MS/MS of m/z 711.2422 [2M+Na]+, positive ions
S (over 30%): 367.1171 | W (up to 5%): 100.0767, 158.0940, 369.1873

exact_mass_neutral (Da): 344.1273
Neutral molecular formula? C20H16N4O2
What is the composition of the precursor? C40H32N8NaO4+
Candidate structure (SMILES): C=CCN(Cc1cccc(C#N)c1)C(=O)c1cc(-c2ccncc2)on1
MS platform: Bruker timsTOF Pro 2
Which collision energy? stepped 20/40/60 eV
CCS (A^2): 265.2
